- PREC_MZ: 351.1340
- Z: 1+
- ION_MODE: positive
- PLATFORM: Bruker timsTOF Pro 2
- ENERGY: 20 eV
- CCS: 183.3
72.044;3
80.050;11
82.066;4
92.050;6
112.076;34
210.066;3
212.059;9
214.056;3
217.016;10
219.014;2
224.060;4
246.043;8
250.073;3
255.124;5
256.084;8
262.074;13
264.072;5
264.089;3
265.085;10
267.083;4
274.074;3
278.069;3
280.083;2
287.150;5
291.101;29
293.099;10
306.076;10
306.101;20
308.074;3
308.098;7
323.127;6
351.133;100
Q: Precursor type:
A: [M+H]+
Q: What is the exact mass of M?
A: 350.1258
Q: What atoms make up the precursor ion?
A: C15H20ClN6O2+
Q: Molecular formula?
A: C15H19ClN6O2
Q: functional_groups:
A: amide; methoxy; pyridine; pyrrolidine; aryl chloride
Q: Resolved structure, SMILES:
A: COC1CN(c2ncc(C(=O)N(C)C)cc2Cl)CC1c1c[nH]nn1
